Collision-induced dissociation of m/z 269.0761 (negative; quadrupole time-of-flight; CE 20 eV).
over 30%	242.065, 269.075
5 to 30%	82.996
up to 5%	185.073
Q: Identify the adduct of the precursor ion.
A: [M-H]-
Q: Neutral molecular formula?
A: C15H14N2OS
Q: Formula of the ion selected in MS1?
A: C15H13N2OS-
Q: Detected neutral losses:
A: CHN (hydrogen cyanide) to 242.065
Q: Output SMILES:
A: c1csc(C(=O)Nc2ccc(C(C)(C)C#N)cc2)c1
